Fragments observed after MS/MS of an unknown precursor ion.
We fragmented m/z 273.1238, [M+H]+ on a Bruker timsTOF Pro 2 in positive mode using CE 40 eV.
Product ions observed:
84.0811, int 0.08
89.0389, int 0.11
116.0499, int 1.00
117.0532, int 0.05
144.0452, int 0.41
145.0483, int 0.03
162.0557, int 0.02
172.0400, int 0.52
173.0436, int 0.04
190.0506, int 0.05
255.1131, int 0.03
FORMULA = C15H16N2O3
NAME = [(2S)-1-(2-phenyl-1,3-oxazole-4-carbonyl)pyrrolidin-2-yl]methanol
SMILES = O=C(c1coc(-c2ccccc2)n1)N1CCCC1CO
